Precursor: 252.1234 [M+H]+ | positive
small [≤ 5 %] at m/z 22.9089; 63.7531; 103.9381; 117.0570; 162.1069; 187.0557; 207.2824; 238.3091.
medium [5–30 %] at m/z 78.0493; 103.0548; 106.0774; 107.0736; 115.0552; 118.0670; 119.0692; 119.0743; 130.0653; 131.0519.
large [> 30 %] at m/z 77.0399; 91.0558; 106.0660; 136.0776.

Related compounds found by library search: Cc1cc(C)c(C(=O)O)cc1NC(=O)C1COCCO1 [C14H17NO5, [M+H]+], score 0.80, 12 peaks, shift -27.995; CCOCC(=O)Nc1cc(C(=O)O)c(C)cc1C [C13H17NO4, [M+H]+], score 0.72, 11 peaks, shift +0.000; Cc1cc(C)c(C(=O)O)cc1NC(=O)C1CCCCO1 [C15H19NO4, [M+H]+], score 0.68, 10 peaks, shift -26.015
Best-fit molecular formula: C13H17NO4
Assign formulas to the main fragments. 136.0776 C8H10NO+, 106.0660 C7H8N+, 103.0548 C8H7+, 91.0558 C7H7+, 77.0399 C6H5+
Molecular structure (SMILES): c1c(NC(=O)CCOC)c(C)cc(C)c1C(=O)O
Instrument: Bruker timsTOF Pro 2
CE: 60 eV
CCS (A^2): 222.1
